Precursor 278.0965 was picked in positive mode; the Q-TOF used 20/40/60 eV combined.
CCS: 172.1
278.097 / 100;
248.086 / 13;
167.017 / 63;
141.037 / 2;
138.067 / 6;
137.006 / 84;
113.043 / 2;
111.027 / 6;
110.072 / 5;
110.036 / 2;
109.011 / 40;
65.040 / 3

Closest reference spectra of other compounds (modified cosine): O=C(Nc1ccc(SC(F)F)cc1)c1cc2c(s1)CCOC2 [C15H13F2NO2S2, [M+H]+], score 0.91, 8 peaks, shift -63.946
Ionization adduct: [M+H]+
What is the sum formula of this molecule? C13H15N3O2S
Which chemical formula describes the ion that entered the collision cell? C13H16N3O2S+
Peak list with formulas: 248.086 C12H14N3OS+; 167.017 C8H7O2S+; 137.006 C7H5OS+; 111.027 C6H7S+; 109.011 C6H5S+
Structure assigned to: N-(1-ethyl-1H-pyrazol-4-yl)-4H,6H,7H-thieno[3,2-c]pyran-2-carboxamide
Structure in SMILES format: c1(NC(=O)c2cc3c(s2)CCOC3)cnn(CC)c1
